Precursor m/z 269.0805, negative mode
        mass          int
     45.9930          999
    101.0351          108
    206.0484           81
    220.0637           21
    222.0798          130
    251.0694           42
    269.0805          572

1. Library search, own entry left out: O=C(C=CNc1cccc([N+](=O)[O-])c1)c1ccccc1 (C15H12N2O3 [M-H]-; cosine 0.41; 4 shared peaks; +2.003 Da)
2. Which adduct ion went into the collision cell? [M-H]-
3. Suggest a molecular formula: C11H15ClN4O2
4. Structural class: Pyridines and derivatives / Halopyridines
5. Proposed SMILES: CCN(Cc1ccc(Cl)nc1)C(=C[N+](=O)[O-])NC
6. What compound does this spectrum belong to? Nitenpyram
7. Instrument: Orbitrap ID-X
8. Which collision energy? NCE 15
